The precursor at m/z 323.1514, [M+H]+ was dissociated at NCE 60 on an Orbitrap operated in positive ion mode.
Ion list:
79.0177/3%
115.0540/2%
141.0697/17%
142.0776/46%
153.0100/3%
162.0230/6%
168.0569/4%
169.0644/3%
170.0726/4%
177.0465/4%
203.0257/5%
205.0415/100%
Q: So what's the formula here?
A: C17H23ClN2O2
Q: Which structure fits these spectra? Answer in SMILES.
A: Cc1c(Cl)cccc1-c1ccc(CNCCNCC(C)O)o1
Q: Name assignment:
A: 1-{[2-({[5-(3-chloro-2-methylphenyl)furan-2-yl]methyl}amino)ethyl]amino}propan-2-ol
